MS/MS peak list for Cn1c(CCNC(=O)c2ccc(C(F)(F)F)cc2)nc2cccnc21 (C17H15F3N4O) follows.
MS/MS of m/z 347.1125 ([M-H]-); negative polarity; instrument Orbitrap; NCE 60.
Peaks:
strong (>30%): 41.998 131.048 146.072
weak (<5%): 145.026 188.032
